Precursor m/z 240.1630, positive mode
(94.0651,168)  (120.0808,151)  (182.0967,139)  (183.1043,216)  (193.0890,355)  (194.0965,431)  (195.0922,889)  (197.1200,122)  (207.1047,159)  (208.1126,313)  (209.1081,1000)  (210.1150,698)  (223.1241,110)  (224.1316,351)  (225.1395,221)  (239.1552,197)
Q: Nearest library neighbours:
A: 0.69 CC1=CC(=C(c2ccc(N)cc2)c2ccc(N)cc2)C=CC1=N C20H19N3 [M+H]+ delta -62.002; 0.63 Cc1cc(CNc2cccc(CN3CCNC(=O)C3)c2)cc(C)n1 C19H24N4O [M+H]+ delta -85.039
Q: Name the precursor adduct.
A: [M]+
Q: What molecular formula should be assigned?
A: C16H20N2
Q: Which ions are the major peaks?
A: 224.1316 C15H16N2+, 210.1150 C14H14N2+, 209.1081 C14H13N2+, 194.0965 C14H12N+, 193.0890 C14H11N+
Q: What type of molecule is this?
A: Benzenoids > Benzene and substituted derivatives > Biphenyls and derivatives
Q: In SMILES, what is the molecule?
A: Cc1cc(-c2cc(C)c(N)c(C)c2)cc(C)c1N
Q: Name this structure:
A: 3,3',5,5'-Tetramethylbenzidine
Q: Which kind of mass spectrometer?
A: Orbitrap ID-X
Q: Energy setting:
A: NCE 75%
